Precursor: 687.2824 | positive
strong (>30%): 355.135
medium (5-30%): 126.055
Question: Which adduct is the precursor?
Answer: [2M+Na]+
Question: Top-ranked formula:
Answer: C14H19F3N4O2
Question: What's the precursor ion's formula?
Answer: C28H38F6N8NaO4+
Question: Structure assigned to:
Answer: 6-[2,2-dimethyl-6-(trifluoromethyl)morpholin-4-yl]-N,N-dimethylpyridazine-3-carboxamide
Question: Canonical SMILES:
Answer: CN(C)C(=O)c1ccc(N2CC(C(F)(F)F)OC(C)(C)C2)nn1
Question: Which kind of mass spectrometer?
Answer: Bruker timsTOF Pro 2
Question: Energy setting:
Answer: 60 eV
Question: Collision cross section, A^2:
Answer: 250.6
